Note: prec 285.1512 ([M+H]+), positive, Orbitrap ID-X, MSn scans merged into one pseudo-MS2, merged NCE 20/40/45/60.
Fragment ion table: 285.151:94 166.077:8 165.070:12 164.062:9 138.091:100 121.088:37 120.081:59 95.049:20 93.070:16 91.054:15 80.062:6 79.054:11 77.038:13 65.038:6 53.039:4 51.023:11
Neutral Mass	284.1437
Precursor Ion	C16H18FN4+
Fragments	166.077 C8H9FN3+; 164.062 C8H7FN3+; 120.081 C8H10N+; 91.054 C7H7+; 77.038 C6H5+
Diagnostic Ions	77.038 = phenyl
Formula	C16H17FN4
Rdbe	10
Groups	benzene ring; pyridine; imidazole; aryl fluoride
Smiles	Cc1ccc(CNc2nc3ccc(F)cc3n2C)nc1C
